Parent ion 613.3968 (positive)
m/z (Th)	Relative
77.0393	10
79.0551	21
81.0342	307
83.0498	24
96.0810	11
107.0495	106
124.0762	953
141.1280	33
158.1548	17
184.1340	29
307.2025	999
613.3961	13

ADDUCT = [2M+H]+
FORMULA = C17H26N2O3
FRAGMENTS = 307.2025 C17H27N2O3+; 141.1280 C9H17O+; 124.0762 C7H10NO+; 107.0495 C7H7O+; 81.0342 C5H5O+
SMILES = CC(C)(CNC(=O)NC1CC1c1ccco1)C1CCOCC1
INSTRUMENT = Bruker timsTOF Pro 2
COLLISION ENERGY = stepped 20/40/60 eV
CCS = 249.1
